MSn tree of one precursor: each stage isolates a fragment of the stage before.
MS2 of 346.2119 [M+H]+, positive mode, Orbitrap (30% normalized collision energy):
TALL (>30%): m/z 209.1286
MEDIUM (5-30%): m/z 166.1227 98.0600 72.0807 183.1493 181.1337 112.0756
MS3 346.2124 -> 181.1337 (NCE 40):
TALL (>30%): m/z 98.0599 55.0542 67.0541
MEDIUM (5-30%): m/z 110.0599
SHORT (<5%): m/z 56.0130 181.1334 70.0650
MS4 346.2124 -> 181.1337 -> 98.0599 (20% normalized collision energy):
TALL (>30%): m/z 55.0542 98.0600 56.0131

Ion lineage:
C19H28N3O3+ -(C9H11NO2)-> C10H17N2O+ -(C5H9N)-> C5H8NO+
Formula	C19H27N3O3
Smiles	C(CNC(=O)N1CCC(C(=O)N2CCCC2)CC1)c1cccc(O)c1
